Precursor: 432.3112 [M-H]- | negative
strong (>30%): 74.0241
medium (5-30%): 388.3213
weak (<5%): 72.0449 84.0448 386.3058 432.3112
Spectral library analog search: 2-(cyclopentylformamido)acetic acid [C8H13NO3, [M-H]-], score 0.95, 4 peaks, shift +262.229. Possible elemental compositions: C27H44FNS (+1.4 ppm), C26H43NO4 (-1.7 ppm), C22H39N7O2 (+4.5 ppm); 12 CHNOPSFCl formulas within 5 ppm. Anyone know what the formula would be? C26H43NO4. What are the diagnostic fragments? 74.0241 = glycinate. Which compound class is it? Lipids and lipid-like molecules / Steroids and steroid derivatives. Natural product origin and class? Terpenoids / Steroids / Cholane steroids. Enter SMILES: C(CC(=O)NCC(=O)O)C(C)C1CCC2C3CCC4CC(O)CCC4(C)C3CCC12C. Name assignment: Glycolithocholic acid. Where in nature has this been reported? Homo sapiens. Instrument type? Orbitrap ID-X. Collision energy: NCE 60.
